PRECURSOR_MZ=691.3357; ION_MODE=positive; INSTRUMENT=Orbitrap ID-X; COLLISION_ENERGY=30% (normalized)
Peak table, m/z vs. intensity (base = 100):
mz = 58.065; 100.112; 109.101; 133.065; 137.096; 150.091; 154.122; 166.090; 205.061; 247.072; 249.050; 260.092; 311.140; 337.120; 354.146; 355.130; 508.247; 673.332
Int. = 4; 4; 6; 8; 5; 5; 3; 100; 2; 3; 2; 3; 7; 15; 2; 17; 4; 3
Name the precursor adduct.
[M+H]+
Best-matching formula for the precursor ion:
C34H51N4O9S+
From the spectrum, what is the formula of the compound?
C34H50N4O9S
Likely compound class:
Phenylpropanoids and polyketides / Macrolide lactams
Groups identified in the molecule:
lactone, lactam, ketone, alcohol, tertiary amine, pyrrolidine
Inferred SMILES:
CCN(CC)CCS(=O)(=O)C1CCN2C(=O)c3coc(n3)CC(=O)CC(O)C=C(C)C=CCNC(=O)C=CC(C)C(C(C)C)OC(=O)C12
Name:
Dalfopristin
